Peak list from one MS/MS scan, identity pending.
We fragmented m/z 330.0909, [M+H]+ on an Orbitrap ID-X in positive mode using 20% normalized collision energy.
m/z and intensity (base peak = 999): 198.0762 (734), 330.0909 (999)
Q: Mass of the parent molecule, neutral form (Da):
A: 329.0834
Q: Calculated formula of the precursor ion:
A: C16H16N3O3S+
Q: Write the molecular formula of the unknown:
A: C16H15N3O3S
Q: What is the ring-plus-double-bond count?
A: 11
Q: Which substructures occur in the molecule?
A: amide; benzene ring; thiazole
Q: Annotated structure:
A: O=C(Nc1ccc2ncsc2c1)c1coc(C2CCOCC2)n1
